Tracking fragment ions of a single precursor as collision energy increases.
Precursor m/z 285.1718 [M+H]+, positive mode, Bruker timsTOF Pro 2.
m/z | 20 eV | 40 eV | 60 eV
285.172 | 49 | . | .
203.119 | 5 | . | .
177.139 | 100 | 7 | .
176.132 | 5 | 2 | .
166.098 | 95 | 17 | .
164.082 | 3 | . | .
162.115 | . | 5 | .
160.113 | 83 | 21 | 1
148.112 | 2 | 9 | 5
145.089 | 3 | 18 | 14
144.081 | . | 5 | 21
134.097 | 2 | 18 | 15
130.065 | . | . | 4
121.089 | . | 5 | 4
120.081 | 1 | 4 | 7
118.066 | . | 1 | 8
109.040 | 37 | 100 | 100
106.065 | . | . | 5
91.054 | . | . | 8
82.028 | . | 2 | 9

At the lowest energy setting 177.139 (C11H17N2+) is the base peak; at the highest, 109.040 (C5H5N2O+) is.
1. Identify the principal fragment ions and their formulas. 177.139 C11H17N2+, 166.098 C8H12N3O+, 160.113 C11H14N+, 145.089 C10H11N+, 144.081 C10H10N+, 134.097 C9H12N+, 109.040 C5H5N2O+
2. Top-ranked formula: C16H20N4O
3. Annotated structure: Cc1[nH]ncc1C(=O)N1Cc2ccccc2N(C)CC1C
4. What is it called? 1,3-dimethyl-4-(5-methyl-1H-pyrazole-4-carbonyl)-2,3,4,5-tetrahydro-1H-1,4-benzodiazepine
